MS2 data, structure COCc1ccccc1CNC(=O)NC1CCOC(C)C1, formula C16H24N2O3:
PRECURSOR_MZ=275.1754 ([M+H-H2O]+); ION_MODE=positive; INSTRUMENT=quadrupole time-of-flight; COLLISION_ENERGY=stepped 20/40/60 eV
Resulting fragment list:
105.072(43);
133.065(100) [C9H9O+];
176.011(6)
